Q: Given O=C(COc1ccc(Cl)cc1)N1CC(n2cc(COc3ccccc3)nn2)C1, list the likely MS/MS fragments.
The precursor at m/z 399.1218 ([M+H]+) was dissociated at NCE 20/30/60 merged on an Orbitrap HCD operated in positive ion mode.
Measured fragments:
141.0099 = 100.0; 113.0149 = 60.2; 139.0055 = 55.6; 399.1211 = 42.1; 277.0738 = 40.7; 95.0488 = 40.4; 80.0491 = 37.3; 220.0524 = 37.3; 150.0785 = 31.6; 94.0648 = 29.9; 149.0707 = 29.6; 179.0257 = 28.3
